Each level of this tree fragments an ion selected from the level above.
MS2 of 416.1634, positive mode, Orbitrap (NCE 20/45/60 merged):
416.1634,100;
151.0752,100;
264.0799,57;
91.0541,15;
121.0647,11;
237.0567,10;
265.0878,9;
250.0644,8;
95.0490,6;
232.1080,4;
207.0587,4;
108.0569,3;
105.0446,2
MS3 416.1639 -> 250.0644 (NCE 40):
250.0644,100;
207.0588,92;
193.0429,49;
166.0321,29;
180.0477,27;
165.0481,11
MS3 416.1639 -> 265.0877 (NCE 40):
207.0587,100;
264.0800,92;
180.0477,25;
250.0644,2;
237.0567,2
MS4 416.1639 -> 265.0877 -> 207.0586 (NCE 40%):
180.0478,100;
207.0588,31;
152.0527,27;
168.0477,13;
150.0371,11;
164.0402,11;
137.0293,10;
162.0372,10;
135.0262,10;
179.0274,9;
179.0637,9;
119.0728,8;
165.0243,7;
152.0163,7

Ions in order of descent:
C21H26N3O4S+ -(C10H14O2)-> C11H12N3O2S+
C21H26N3O4S+ -(C9H11O2)-> C12H15N3O2S+
{"adduct": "[M+H]+", "formula": "C21H25N3O4S", "smiles": "CCCc1cnc2c(c1SCc1cc(OC)cc(OC)c1)c(=O)n(C)c(=O)n2C"}
